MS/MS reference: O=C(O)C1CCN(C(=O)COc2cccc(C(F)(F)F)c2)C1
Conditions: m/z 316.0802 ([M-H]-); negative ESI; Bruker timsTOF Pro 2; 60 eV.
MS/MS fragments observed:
<mass>161.022 160.038 141.016 121.009 93.015 73.008</mass>
<RelativeIntensity>1.00 0.13 0.11 0.15 0.04 0.04</RelativeIntensity>
<assignment>"C7H4F3O-" "" "C7H3F2O-" "C7H2FO-" "" "C6H-"</assignment>
